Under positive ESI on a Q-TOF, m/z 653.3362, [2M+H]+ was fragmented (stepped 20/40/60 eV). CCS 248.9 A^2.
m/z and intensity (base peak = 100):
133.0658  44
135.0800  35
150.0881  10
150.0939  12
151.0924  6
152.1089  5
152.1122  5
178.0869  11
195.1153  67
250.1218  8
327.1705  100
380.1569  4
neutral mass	326.1630
precursor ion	C38H45N4O6+
fragments	152.1089 C9H14NO+, 150.0939 C9H12NO+, 133.0658 C9H9O+
formula	C19H22N2O3
rdbe	10
groups	alcohol, methoxy, urea, benzene ring
smiles	COc1cccc(CCNC(=O)NC2c3ccccc3CC2O)c1
